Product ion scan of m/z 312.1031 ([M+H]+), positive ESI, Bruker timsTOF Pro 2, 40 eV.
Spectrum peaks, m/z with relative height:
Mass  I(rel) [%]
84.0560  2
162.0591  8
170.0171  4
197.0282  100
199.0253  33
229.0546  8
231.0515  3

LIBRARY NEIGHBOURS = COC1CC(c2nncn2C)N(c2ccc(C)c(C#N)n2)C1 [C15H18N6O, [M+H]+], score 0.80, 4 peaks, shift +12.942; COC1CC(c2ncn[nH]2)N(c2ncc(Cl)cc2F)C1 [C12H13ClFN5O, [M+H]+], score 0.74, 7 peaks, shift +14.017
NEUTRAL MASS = 311.0949
FORMULA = C13H15ClFN5O
FRAGMENTS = 229.0546 C10H11ClFN2O+, 197.0282 C9H7ClFN2+, 162.0591 C9H7FN2+
SMILES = COC1CC(c2nncn2C)N(c2ncc(Cl)cc2F)C1
